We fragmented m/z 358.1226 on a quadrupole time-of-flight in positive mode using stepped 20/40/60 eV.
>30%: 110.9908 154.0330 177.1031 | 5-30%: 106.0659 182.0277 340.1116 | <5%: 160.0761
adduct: [M+H]+
formula: C18H19N3O3S
smiles: CC(NC(=O)c1cccs1)C(=O)NC1CCN(c2ccccc2)C1=O
